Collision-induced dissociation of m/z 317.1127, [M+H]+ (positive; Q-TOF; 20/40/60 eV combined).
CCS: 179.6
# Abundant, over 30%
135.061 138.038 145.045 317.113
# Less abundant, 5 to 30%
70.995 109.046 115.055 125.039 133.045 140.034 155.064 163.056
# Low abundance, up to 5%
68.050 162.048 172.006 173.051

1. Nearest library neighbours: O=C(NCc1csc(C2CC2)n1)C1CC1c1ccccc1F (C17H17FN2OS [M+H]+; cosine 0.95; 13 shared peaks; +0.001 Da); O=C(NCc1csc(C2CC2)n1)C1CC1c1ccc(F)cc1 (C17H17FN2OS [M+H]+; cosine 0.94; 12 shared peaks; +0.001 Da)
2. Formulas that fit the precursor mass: C11H17ClN6O3 (+1.1 ppm), C17H17FN2OS (+2.7 ppm), C8H21ClN6O3S (-9.5 ppm); 59 CHNOPSFCl formulas within 10 ppm
3. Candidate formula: C17H17FN2OS
4. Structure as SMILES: O=C(NCc1csc(C2CC2)n1)C1CC1c1cccc(F)c1
